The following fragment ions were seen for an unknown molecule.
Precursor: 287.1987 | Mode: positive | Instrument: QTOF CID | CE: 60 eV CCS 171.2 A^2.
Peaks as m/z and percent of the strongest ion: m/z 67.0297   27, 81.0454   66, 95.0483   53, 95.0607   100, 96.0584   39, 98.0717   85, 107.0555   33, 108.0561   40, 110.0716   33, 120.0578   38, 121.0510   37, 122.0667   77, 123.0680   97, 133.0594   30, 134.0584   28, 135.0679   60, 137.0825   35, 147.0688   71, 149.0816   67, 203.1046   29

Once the [M+H]+ adduct is accounted for, M = 287.1987 - 1.0073 = 286.1914 Da.
9 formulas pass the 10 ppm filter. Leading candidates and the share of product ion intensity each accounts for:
C12H23FN6O -1.1 ppm, 71%
C15H22N6 +2.9 ppm, 72%
C14H26N2O4 +7.6 ppm, 67%
Most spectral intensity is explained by C15H22N6; it sits at +2.9 ppm with RDBE 8.
Consistent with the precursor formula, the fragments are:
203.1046 C9H11N6+, loss of C6H12
120.0578 C6H6N3+, loss of C9H17N3
108.0561 C5H6N3+, loss of C10H17N3
98.0717 C4H8N3+, loss of C11H15N3
95.0483 C4H5N3+, loss of C11H18N3
81.0454 C4H5N2+, loss of C11H18N4
67.0297 C3H3N2+, loss of C12H20N4
Suggested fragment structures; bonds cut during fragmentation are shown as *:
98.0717 *n1nc(C)cc1N
95.0483 *n1nc(C)cc1N
81.0454 *c1cc(C)nn1*
Record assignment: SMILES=Cc1cc(N)n(-c2cc(N3CCCCCCC3)ncn2)n1; formula=C15H22N6
